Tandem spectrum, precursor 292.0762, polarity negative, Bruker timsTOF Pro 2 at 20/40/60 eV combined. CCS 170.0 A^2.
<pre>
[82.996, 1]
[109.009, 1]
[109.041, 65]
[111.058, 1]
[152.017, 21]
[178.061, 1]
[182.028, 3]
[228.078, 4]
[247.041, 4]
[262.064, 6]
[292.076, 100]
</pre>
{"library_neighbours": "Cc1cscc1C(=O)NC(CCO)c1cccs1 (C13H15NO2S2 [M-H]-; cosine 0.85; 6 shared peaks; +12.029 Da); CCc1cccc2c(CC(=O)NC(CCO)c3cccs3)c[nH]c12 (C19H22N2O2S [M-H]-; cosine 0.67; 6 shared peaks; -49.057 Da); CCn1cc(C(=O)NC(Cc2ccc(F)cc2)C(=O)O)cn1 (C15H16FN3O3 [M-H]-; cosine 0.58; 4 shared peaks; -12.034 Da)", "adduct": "[M-H]-", "formula": "C13H15N3O3S", "name": "N-[3-hydroxy-1-(thiophen-2-yl)propyl]-1-methyl-6-oxo-1,6-dihydropyridazine-3-carboxamide", "smiles": "Cn1nc(C(=O)NC(CCO)c2cccs2)ccc1=O"}
